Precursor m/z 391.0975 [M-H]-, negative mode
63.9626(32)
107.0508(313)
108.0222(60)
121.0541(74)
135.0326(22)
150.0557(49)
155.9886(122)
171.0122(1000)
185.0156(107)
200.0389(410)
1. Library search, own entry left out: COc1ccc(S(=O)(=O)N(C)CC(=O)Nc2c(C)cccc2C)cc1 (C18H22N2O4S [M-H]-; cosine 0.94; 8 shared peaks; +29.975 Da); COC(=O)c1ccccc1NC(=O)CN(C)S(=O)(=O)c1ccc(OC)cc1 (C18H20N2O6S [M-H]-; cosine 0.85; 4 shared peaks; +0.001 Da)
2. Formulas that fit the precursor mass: C16H20ClF3N4S (-0.4 ppm), C18H20N2O6S (+1.5 ppm), C10H24N4O8S2 (+3.1 ppm); 178 CHNOPSFCl formulas within 10 ppm
3. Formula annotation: C18H20N2O6S
4. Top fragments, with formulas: 200.0389 C8H10NO3S-; 171.0122 C7H7O3S-; 155.9886 C6H4O3S-; 121.0541 C7H7NO-; 107.0508 C7H7O-
5. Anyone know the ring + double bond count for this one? 10
6. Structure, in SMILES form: COC(=O)c1ccc(NC(=O)CN(C)S(=O)(=O)c2ccc(OC)cc2)cc1
7. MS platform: Bruker timsTOF Pro 2
8. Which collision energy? 40 eV
9. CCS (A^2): 185.8
